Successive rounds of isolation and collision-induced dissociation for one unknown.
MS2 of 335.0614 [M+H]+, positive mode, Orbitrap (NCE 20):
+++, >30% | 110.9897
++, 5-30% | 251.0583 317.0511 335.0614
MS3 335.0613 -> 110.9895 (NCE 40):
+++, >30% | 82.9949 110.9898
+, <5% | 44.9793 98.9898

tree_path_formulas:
C16H16ClN2O2S+ -(C11H13ClN2O)-> C5H3OS+
Question: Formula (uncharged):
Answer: C16H15ClN2O2S
Question: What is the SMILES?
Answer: c1ccsc1C(=O)NCC1CC(=O)N(c2ccc(Cl)cc2)C1
